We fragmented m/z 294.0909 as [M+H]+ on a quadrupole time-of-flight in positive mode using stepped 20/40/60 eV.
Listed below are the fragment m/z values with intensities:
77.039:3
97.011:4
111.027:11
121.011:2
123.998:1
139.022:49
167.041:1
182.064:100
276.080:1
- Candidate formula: C13H15N3O3S
- Compound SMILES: CCc1ccsc1C(=O)NCCn1cnc(C(=O)O)c1
